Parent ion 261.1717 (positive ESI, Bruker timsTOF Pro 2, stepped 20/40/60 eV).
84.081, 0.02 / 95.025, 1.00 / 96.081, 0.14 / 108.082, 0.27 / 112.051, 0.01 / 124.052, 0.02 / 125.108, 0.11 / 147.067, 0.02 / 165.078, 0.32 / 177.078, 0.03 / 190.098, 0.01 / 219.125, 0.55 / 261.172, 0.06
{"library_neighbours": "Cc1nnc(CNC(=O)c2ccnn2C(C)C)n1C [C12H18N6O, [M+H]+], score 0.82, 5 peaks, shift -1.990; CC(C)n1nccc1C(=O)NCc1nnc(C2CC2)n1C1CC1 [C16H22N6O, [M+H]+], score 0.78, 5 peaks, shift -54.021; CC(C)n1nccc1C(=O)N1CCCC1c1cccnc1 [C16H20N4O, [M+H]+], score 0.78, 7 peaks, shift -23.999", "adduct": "[M+H]+", "candidate_formulas": "C11H21FN4O2 (-1.7 ppm), C14H20N4O (+2.7 ppm), C9H20F4N4 (+7.7 ppm); 8 CHNOPSFCl formulas within 10 ppm", "formula": "C14H20N4O", "fragments": "219.125 C11H15N4O+; 165.078 C7H9N4O+; 108.082 C7H10N+; 96.081 C6H10N+; 95.025 C4H3N2O+", "groups": "amide, nitrile, pyrazole", "smiles": "CC(C)n1nccc1C(=O)N(CCC#N)CC1CC1"}
